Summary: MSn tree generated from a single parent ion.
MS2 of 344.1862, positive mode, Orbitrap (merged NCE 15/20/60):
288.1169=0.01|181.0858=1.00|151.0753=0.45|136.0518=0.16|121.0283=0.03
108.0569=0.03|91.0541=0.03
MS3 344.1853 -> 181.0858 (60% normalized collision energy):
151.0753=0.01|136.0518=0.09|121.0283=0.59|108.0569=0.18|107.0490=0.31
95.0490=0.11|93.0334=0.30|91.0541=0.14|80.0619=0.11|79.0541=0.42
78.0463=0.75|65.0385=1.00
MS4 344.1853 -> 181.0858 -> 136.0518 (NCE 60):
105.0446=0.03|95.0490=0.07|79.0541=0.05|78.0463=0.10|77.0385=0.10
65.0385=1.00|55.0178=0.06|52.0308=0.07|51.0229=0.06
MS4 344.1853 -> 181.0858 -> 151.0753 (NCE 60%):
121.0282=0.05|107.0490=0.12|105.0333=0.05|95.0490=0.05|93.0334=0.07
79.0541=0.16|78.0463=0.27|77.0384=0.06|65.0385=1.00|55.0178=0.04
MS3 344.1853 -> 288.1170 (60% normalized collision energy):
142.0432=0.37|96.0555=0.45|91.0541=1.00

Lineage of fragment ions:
C20H26NO4+ -(C10H13NO)-> C10H13O3+ -(C2H5O)-> C8H8O2+
C20H26NO4+ -(C10H13NO)-> C10H13O3+ -(CH2O)-> C9H11O2+
{"adduct": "[M+H]+", "formula": "C20H25NO4", "smiles": "COc1cc(OC)c(OC)cc1CNCC1OCCc2ccccc21"}
